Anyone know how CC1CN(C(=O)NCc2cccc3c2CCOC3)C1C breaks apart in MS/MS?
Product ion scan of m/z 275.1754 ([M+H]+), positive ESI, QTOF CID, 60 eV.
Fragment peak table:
    91.055   65
    115.055   100
    117.071   39
    127.055   3
    128.063   7
